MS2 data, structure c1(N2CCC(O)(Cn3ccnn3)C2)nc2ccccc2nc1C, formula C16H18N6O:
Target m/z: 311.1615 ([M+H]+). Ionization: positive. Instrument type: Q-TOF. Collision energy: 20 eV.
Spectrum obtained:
311.1623=100% [C16H19N6O+]
242.1296=7% [C14H16N3O+]
241.1116=3%
224.1193=21% [C14H14N3+]
212.1190=6% [C13H14N3+]
172.0877=39% [C10H10N3+]
160.0876=11% [C9H10N3+]
145.0769=2% [C9H9N2+]
143.0613=4% [C9H7N2+]
